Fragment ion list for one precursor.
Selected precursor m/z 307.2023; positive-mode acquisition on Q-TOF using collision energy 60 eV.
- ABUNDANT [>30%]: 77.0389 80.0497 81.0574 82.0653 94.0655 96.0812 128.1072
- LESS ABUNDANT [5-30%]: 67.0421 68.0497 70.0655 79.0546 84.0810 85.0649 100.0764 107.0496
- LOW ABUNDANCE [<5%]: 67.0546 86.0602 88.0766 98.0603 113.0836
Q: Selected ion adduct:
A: [M+H]+
Q: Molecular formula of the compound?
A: C17H26N2O3
Q: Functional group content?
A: amide; methoxy; tertiary amine; benzene ring; pyrrolidine
Q: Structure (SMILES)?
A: C1(CN(C)C(=O)CCOc2ccccc2)CC(OC)CN1C
